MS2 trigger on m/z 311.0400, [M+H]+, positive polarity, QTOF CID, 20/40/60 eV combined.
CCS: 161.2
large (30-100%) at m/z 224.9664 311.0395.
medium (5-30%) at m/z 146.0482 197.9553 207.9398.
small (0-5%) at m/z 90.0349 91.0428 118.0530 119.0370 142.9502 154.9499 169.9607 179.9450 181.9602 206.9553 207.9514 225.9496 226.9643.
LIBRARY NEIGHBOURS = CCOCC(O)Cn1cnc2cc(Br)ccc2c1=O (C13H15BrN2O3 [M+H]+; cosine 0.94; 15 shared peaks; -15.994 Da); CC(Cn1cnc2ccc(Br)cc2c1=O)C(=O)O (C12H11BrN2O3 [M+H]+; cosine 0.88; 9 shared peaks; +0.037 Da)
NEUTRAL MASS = 310.0317
FORMULA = C13H15BrN2O2
PRECURSOR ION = C13H16BrN2O2+
FRAGMENTS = 224.9664 C8H6BrN2O+; 207.9398 C8H3BrNO+; 206.9553 C8H4BrN2+; 146.0482 C8H6N2O+
SMILES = c1(Br)ccc2c(=O)n(CC(C)(O)CC)cnc2c1
NAME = 7-bromo-3-(2-hydroxy-2-methylbutyl)-3,4-dihydroquinazolin-4-one
